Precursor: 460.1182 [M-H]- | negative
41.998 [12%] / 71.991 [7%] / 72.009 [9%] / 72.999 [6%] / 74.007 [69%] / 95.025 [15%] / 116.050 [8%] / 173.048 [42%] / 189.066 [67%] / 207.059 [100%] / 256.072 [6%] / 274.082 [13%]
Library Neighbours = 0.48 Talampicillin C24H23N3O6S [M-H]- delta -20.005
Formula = C21H23N3O7S
Fragments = 274.082 C13H12N3O4-, 207.059 C10H11N2OS-, 189.066 C10H9N2O2-, 116.050 C8H6N-, 95.025 C4H3N2O-, 74.007 C2H4NS-, 71.991 C2H2NS-, 41.998 CNO-
Class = Lactams / Beta lactams
Smiles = Cc1oc(=O)oc1COC(=O)C1N2C(=O)C(NC(=O)C(N)c3ccccc3)C2SC1(C)C
Name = Lenampicillin
Instrument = Orbitrap ID-X, MSn scans merged into one pseudo-MS2
Collision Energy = NCE 20/30/40/60 merged
